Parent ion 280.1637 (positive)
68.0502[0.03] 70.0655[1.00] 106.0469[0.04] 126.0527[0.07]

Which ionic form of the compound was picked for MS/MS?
[M+H]+
Empirical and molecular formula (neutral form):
C12H20F3N3O
Which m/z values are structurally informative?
70.0655 = pyrrolinium (proline/pyrrolidine immonium)
Substructures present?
amide, secondary amine, tertiary amine, piperazine, pyrrolidine, trifluoromethyl
2D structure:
CC1CN(C(=O)C2CCCN2)CCN1CC(F)(F)F
Instrument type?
Bruker timsTOF Pro 2
Which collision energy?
60 eV
CCS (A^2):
163.6
